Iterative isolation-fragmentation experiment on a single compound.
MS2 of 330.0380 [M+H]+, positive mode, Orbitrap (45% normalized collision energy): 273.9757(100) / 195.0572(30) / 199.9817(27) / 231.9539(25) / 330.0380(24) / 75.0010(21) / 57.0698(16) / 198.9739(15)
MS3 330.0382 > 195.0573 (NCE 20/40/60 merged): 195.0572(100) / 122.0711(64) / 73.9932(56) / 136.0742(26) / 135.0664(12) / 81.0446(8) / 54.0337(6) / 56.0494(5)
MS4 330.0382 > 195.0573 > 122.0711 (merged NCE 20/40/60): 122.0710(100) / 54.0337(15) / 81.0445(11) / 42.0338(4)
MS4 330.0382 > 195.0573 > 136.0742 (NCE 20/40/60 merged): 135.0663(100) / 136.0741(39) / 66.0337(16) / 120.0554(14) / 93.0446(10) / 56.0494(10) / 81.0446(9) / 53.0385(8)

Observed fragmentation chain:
C11H17BrN5S+ -(C4H8Br)-> C7H9N5S+ -(CHNS)-> C6H8N4+
Which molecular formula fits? C11H16BrN5S
SMILES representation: Cc1c(Br)c(-c2nnc(NCC(C)C)s2)nn1C
